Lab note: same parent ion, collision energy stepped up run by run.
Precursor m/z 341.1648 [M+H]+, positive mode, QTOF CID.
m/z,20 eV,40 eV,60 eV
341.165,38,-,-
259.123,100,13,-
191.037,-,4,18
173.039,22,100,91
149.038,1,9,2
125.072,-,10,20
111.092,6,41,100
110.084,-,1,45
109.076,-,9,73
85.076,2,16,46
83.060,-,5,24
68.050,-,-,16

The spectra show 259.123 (C10H19N4O2S+) as the strongest signal at low energy, with 111.092 (C6H11N2+) taking its place at high energy.
Identify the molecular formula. C15H24N4O3S. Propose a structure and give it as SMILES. Cc1nn(C)c(C)c1S(=O)(=O)N1CCN(C(=O)C2CCC2)CC1.
